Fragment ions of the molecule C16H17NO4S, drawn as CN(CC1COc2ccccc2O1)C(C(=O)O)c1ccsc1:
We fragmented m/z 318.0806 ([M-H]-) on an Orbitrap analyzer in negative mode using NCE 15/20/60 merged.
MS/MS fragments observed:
108.0212 404
109.0290 999
274.0908 402
318.0809 62
